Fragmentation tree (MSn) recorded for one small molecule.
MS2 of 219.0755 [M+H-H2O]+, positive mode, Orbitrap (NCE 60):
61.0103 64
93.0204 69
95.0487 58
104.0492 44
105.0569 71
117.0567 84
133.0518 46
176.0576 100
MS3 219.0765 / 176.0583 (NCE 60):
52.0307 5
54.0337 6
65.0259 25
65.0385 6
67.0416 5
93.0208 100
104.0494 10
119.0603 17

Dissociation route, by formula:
C11H11N2O3+, minus C2H3O gives C9H8N2O2+
{"formula": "C11H12N2O4", "smiles": "COc1ccc(C(=O)O)cc1N1CCNC1=O"}
